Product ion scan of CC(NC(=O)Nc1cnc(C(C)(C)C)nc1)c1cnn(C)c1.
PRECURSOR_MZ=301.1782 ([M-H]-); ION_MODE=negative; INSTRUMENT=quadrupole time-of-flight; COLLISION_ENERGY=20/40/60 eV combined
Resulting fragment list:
**s >30%** 150.1036
**m 5-30%** 135.0805 134.0728 301.1785
CCS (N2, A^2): 185.2
